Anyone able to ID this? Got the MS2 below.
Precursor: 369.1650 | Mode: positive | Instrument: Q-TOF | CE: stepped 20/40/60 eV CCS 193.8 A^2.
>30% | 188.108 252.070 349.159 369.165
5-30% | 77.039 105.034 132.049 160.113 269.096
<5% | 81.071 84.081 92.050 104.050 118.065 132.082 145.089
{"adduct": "[M+H]+", "formula": "C18H25FN2O3S", "smiles": "O=C(NC1CCCCC1F)c1ccc(S(=O)(=O)N2CCCCC2)cc1"}
